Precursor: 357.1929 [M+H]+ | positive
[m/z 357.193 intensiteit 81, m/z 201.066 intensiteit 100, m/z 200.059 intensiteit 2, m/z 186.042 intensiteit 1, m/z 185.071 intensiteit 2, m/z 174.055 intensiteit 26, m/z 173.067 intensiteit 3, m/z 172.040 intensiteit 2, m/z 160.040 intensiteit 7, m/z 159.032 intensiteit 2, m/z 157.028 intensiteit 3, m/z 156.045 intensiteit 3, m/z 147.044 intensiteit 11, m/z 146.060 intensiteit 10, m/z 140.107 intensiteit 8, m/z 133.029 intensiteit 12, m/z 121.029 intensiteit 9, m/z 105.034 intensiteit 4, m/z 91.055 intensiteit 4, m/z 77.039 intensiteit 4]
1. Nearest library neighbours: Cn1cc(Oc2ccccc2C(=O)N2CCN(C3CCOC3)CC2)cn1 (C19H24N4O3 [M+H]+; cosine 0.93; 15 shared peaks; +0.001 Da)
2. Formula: C19H24N4O3
3. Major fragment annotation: 201.066 C11H9N2O2+; 174.055 C10H8NO2+; 133.029 C8H5O2+
4. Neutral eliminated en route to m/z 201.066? C8H16N2O
5. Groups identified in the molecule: amide; tertiary amine; benzene ring; morpholine; pyrazole
6. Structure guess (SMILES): Cn1cc(Oc2ccccc2C(=O)NCC2CN(C3CC3)CCO2)cn1
7. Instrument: Bruker timsTOF Pro 2
8. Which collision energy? stepped 20/40/60 eV
9. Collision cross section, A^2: 187.8
